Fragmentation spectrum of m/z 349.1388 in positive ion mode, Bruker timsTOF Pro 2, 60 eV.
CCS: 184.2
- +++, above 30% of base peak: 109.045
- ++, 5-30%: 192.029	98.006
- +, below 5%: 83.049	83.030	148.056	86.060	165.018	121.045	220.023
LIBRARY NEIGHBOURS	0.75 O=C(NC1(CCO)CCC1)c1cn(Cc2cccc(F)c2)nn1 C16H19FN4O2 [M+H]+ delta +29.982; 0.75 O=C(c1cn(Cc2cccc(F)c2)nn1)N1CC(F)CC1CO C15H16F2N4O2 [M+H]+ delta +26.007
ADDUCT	[M+H]+
CANDIDATE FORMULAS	C18H21FN2O2S (+2.1 ppm), C10H25FN4O4S2 (+4.0 ppm), C10H25N2O9P (+5.0 ppm), C11H18F2N8OS (+6.6 ppm); 87 CHNOPSFCl formulas within 10 ppm
FORMULA	C18H21FN2O2S
DIAGNOSTIC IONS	109.045 = fluorobenzyl
SMILES	c1(F)ccc(Cc2ncc(C(=O)N(CC)CC3CCOC3)s2)cc1
NAME	N-ethyl-2-[(4-fluorophenyl)methyl]-N-[(oxolan-3-yl)methyl]-1,3-thiazole-5-carboxamide
